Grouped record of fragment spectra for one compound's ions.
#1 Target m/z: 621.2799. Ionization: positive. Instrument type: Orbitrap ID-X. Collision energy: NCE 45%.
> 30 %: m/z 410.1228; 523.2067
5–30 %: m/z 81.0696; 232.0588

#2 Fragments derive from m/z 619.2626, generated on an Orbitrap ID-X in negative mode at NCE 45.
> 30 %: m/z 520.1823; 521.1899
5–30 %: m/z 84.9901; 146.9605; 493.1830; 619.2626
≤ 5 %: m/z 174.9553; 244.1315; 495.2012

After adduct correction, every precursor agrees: 620.2726 from 621.2799 as [M+H]+; 620.2699 from 619.2626 as [M-H]-.
1. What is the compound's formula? C33H35F3N6O3
2. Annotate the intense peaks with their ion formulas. from the [M-H]- precursor, 84.9901 CF3O-
3. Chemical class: Organoheterocyclic compounds > Benzimidazoles
4. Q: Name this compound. IRAK inhibitor 4
5. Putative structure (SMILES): CC(C)CCNC(=O)c1ccc2c(c1)nc(Nc1n[nH]c3ccc(-c4ccccc4OC(F)(F)F)cc13)n2C1CCC(O)CC1
